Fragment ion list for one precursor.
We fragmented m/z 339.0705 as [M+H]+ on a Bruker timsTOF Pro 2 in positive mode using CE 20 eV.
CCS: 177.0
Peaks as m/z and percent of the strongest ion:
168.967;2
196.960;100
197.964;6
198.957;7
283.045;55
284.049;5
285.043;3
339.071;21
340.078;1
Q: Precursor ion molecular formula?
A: C15H20BrN2O2+
Q: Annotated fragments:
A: 283.045 C12H16BrN2O+, 196.960 C8H6BrO+
Q: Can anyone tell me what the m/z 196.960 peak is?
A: C8H6BrO+
Q: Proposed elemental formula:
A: C15H19BrN2O2
Q: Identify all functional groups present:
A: amide; benzene ring; piperazine; aryl bromide
Q: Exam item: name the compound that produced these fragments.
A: 1-[4-(3-bromo-5-methylbenzoyl)piperazin-1-yl]propan-1-one
Q: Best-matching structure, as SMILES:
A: CCC(=O)N1CCN(C(=O)c2cc(C)cc(Br)c2)CC1
